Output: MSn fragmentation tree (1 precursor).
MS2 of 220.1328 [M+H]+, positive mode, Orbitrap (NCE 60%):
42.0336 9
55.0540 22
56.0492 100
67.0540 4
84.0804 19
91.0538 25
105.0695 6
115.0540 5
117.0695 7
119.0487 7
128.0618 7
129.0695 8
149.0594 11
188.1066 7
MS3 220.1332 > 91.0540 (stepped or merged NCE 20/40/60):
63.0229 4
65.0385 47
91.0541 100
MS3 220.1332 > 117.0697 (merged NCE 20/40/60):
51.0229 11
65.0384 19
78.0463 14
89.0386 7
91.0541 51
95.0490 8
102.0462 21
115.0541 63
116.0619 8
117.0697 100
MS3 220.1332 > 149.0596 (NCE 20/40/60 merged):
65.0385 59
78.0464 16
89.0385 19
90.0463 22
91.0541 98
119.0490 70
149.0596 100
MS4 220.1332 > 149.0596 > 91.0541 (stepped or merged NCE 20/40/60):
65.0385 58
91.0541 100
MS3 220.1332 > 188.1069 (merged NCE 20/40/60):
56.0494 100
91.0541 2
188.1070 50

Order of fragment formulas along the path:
C13H18NO2+ -(C6H11NO2)-> C7H7+
C13H18NO2+ -(C4H9NO2)-> C9H9+
C13H18NO2+ -(C4H9N)-> C9H9O2+ -(C2H2O2)-> C7H7+
C13H18NO2+ -(CH4O)-> C12H14NO+
Deduce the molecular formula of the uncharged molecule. C13H17NO2
Proposed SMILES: COC(=O)c1cccc(C2CCNCC2)c1
